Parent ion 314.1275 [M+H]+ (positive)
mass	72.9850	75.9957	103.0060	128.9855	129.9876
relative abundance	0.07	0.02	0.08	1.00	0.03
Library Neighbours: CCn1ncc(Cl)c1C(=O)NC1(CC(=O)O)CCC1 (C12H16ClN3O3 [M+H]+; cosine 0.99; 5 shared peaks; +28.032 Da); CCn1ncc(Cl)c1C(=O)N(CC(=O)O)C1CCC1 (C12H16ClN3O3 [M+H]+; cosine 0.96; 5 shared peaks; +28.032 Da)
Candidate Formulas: C14H20ClN3O3 (+2.9 ppm), C12H17ClFN7 (-5.0 ppm), C10H16FN9S (-10.0 ppm), C19H20ClNO (-10.0 ppm); 38 CHNOPSFCl formulas within 10 ppm
Formula: C14H20ClN3O3
Fragments: 128.9855 C4H2ClN2O+, 103.0060 C3H4ClN2+
Smiles: CCn1ncc(Cl)c1C(=O)N(CC(=O)O)C1CCCCC1
Instrument: Bruker timsTOF Pro 2
Collision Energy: 60 eV
Ccs: 244.4
